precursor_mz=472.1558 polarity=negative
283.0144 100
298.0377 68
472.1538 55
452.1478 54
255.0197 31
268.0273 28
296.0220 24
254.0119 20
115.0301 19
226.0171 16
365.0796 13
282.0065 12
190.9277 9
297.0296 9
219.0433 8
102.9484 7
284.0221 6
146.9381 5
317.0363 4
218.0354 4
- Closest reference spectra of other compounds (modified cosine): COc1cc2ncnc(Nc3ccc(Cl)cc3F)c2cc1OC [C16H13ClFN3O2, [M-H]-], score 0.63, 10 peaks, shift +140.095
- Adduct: [M-H]-
- Formula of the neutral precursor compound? C23H25ClFN5O3
- What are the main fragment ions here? 452.1478 C23H23ClN5O3-; 365.0796 C19H14ClN4O2-; 282.0065 C14H5ClN3O2-
- Classification: Carboxylic acids and derivatives / Amino acids, peptides, and analogues
- Annotation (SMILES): C1CC(Oc2cc3c(Nc4cccc(Cl)c4F)ncnc3cc2OC)CCN1CC(=O)NC
- Molecule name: Sapitinib
- Instrument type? Orbitrap ID-X, MSn scans merged into one pseudo-MS2
- Which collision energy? merged NCE 20/30/40/60
